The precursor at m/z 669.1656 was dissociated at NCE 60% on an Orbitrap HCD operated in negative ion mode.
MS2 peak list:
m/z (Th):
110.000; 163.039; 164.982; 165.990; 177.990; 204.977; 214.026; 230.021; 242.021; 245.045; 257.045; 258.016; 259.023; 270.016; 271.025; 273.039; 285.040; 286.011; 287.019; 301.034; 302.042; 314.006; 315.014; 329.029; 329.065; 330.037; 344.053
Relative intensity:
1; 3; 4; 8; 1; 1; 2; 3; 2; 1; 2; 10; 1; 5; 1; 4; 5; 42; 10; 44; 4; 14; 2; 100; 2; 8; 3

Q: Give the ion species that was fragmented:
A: [M-H]-
Q: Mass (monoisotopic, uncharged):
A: 670.1745
Q: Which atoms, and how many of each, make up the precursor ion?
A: C29H33O18-
Q: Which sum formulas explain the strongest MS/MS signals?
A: 330.037 C16H10O8-; 329.029 C16H9O8-; 302.042 C15H10O7-; 301.034 C15H9O7-; 287.019 C14H7O7-; 286.011 C14H6O7-; 285.040 C15H9O6-; 258.016 C13H6O6-
Q: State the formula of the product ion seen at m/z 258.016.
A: C13H6O6-
Q: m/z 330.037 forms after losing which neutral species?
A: C13H23O10
Q: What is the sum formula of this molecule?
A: C29H34O18
Q: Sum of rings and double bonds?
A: 13
Q: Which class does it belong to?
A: Flavonoids
Q: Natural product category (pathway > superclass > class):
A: Shikimates and Phenylpropanoids > Flavonoids > Flavonols
Q: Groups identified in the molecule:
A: phenol, alcohol, methoxy, glycoside, benzene ring
Q: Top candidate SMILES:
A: COc1cc(-c2oc3c(OC)c(O)cc(O)c3c(=O)c2OC2OC(CO)C(O)C(O)C2OC2OC(CO)C(O)C(O)C2O)ccc1O
Q: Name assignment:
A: Limocitrin 3-O-sophoroside
Q: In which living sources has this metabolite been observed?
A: Paeonia tenuifolia
